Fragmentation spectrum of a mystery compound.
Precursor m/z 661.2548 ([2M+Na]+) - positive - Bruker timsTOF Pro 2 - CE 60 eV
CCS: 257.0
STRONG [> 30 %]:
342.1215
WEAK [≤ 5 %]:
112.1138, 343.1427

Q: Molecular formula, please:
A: C19H17N3O2
Q: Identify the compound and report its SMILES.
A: Cc1c(C(=O)NCCc2cn3ccccc3n2)oc2ccccc12
Q: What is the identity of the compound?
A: N-(2-{imidazo[1,2-a]pyridin-2-yl}ethyl)-3-methyl-1-benzofuran-2-carboxamide
